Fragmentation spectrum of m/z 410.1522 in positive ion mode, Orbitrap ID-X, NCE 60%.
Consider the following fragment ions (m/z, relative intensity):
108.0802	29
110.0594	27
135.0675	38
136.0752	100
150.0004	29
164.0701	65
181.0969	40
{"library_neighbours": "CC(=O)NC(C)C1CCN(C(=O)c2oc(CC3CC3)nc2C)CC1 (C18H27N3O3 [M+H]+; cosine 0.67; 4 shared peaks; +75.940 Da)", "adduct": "[M+H]+", "candidate_formulas": "C11H25F2N5O7S (+1.6 ppm), C12H21F2N9O3S (-1.7 ppm), C22H23N3O3S (-2.7 ppm); 79 CHNOPSFCl formulas within 5 ppm", "formula": "C22H23N3O3S", "fragments": "181.0969 C9H13N2O2+; 164.0701 C9H10NO2+; 136.0752 C8H10NO+", "groups": "amide; imide; tertiary amine; benzene ring; piperidine", "smiles": "C1CC(C(N)=O)CCN1C1CC(=O)N(c2ccccc2Sc2ccccc2)C1=O"}
